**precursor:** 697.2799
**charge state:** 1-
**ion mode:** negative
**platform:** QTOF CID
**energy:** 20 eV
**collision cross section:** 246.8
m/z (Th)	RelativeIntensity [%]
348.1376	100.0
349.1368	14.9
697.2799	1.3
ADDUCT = [2M-H]-
FORMULA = C17H20FN3O4
